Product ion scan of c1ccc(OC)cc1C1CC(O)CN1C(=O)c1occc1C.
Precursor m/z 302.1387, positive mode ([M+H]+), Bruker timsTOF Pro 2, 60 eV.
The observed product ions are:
Mass & Relative \\
144.058 & 12 \\
127.055 & 8 \\
116.063 & 10 \\
115.055 & 7 \\
109.029 & 100 \\
81.034 & 5 \\
